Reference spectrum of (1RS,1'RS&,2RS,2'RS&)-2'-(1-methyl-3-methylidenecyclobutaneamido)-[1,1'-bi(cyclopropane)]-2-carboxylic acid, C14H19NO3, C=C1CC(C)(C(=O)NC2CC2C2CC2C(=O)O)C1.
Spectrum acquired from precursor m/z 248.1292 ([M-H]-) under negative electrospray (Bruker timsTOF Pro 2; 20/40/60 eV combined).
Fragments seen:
moz <- c(124.076, 136.076, 150.092, 164.108, 176.108, 204.140, 230.119, 248.130)
intensity <- c(38, 14, 12, 22, 61, 100, 22, 92)
CCS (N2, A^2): 160.4
